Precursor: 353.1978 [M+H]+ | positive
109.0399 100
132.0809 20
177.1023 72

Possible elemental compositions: C17H25FN4O3 (-1.5 ppm), C20H24N4O2 (+1.7 ppm), C10H25FN10OS (-3.5 ppm), C17H30F2O3S (+6.1 ppm), C12H25FN6O5 (+9.9 ppm); 42 CHNOPSFCl formulas within 10 ppm
Molecular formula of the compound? C20H24N4O2
Can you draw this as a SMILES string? C1CN(C(=O)c2cnn(C3CCCC3)c2C)C(C(N)=O)c2ccccc21
Instrument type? Bruker timsTOF Pro 2
Which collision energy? 40 eV
CCS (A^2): 273.8
